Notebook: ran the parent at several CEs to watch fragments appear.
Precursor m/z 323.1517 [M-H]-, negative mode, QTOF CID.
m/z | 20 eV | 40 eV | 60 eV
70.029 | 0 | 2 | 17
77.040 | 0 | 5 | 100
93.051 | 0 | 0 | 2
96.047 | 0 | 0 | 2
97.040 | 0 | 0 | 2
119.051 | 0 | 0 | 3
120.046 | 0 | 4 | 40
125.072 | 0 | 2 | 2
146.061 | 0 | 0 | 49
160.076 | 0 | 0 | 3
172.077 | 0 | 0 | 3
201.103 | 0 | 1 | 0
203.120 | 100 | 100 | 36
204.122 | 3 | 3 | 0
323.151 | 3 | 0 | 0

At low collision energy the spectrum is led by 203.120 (C12H15N2O-); at high energy, 77.040 (C6H5-) takes over.
{"fragments": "203.120 C12H15N2O-, 146.061 C9H8NO-, 120.046 C7H6NO-, 77.040 C6H5-, 70.029 C3H4NO-", "formula": "C18H20N4O2", "smiles": "O=C(NC1CCN(C(=O)Nc2cccnc2)CC1)c1ccccc1"}
